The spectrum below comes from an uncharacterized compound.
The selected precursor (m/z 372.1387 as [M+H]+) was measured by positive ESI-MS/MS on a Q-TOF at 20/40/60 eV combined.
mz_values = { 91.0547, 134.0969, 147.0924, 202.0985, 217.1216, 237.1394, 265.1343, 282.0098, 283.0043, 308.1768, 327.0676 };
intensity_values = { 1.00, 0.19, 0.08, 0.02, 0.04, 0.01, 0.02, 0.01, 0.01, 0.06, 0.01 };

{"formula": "C19H21N3O3S", "smiles": "CCc1ccc(-c2noc(C(C)NS(=O)(=O)Cc3ccccc3)n2)cc1"}
